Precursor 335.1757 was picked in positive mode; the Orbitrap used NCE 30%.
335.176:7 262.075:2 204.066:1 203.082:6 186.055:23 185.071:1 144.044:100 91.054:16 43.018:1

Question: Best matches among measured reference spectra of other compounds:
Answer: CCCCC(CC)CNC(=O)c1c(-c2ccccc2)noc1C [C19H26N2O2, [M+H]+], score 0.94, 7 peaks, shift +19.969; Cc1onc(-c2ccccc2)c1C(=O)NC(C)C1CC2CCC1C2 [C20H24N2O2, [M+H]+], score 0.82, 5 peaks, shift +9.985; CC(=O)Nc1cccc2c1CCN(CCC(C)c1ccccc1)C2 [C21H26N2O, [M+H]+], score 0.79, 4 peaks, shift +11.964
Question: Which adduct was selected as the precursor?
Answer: [M+H]+
Question: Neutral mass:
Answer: 334.1681
Question: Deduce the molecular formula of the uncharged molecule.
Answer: C21H22N2O2
Question: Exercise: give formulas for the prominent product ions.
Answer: 203.082 C11H11N2O2+; 186.055 C11H8NO2+; 144.044 C9H6NO+; 91.054 C7H7+
Question: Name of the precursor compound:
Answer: 5-methyl-3-phenyl-N-(4-phenylbutan-2-yl)-1,2-oxazole-4-carboxamide
Question: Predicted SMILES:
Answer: Cc1onc(-c2ccccc2)c1C(=O)NC(C)CCc1ccccc1
